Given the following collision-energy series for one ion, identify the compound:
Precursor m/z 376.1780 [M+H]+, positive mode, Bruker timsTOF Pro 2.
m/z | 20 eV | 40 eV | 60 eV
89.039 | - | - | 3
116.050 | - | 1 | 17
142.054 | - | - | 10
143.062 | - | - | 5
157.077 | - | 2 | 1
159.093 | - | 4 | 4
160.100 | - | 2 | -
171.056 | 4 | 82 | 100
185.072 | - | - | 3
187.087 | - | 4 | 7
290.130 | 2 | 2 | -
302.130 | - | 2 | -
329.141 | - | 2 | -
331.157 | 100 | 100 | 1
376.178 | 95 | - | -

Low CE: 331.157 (C20H19N4O+) most intense. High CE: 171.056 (C10H7N2O+) most intense.
Q: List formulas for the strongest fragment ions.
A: 331.157 C20H19N4O+; 171.056 C10H7N2O+; 116.050 C8H6N+
Q: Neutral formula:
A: C21H21N5O2
Q: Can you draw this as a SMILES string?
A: NC(=O)CN1CCc2ccc(NC(=O)c3ccn(-c4ccccc4)n3)cc2C1
